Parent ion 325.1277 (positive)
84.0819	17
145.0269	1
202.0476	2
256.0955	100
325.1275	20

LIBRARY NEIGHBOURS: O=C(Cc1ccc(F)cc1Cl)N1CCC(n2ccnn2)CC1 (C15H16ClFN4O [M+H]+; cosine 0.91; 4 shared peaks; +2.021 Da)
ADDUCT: [M+H]+
NEUTRAL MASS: 324.1198
CANDIDATE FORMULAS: C15H15F3N4O (+1.9 ppm), C10H21F4N2O3P (-6.7 ppm), C12H16N6O5 (+6.8 ppm), C11H22Cl2N6O (-8.6 ppm); 53 CHNOPSFCl formulas within 10 ppm
FORMULA: C15H15F3N4O
FRAGMENTS: 256.0955 C13H13F3NO+, 84.0819 C5H10N+
DIAGNOSTIC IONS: 84.0819 = tetrahydropyridinium (piperidine type)
NAME: 1-[4-(1H-1,2,3-triazol-1-yl)piperidin-1-yl]-2-(2,4,5-trifluorophenyl)ethan-1-one
SMILES: O=C(Cc1cc(F)c(F)cc1F)N1CCC(n2ccnn2)CC1
INSTRUMENT: Bruker timsTOF Pro 2
COLLISION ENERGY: 20 eV
CCS: 171.7
